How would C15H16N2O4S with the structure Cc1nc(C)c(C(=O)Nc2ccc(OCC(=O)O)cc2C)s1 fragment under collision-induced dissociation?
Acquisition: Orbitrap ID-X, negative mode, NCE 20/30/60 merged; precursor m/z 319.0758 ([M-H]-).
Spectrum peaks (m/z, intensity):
Ion m/z | RelativeIntensity
--- | ---
319.0752 | 0.088
261.0696 | 1.000
260.0618 | 0.114
148.0399 | 0.405
120.0450 | 0.188
112.0222 | 0.099
92.0501 | 0.055
70.9956 | 0.285
